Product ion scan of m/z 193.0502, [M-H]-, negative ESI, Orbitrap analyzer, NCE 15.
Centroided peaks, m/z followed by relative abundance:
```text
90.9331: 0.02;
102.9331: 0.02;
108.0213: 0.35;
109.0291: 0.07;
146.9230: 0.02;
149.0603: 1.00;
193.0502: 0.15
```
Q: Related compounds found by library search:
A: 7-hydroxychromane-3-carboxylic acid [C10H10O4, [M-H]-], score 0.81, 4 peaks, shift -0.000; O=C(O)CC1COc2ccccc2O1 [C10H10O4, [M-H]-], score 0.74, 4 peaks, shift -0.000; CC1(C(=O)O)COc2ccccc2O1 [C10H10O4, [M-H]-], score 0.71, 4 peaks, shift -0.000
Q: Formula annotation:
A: C10H10O4
Q: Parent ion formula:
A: C10H9O4-
Q: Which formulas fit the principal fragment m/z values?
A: 149.0603 C9H9O2-, 109.0291 C6H5O2-, 108.0213 C6H4O2-
Q: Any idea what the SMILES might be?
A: CC1Oc2ccccc2OC1C(=O)O
